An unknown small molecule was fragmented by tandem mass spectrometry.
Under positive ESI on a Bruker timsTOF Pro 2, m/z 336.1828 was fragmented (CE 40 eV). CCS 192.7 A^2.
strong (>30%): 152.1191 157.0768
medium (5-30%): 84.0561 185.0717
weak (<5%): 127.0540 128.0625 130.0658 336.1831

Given [M+H]+, one obtains M = 336.1828 - 1.0073 = 335.1755 Da.
26 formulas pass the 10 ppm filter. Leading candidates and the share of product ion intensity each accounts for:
C16H22FN5O2 -0.7 ppm, 99%
C17H26N3O2P -2.2 ppm, 99%
C19H21N5O +2.7 ppm, 99%
C18H26ClN3O -2.7 ppm, 88%
C16H25N5OS -7.3 ppm, 99%
Equal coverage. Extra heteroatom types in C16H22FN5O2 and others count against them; C19H21N5O stands (+2.7 ppm, RDBE 12).
Observed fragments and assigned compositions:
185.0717 C11H9N2O+, loss of C8H13N3
157.0768 C10H9N2+, loss of C9H13N3O
152.1191 C8H14N3+, loss of C11H8N2O
84.0561 C3H6N3+, loss of C16H16N2O
Result: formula C19H21N5O, SMILES O=C(Cc1ccc(-n2cccn2)cc1)Nc1cc(C2CCCC2)[nH]n1
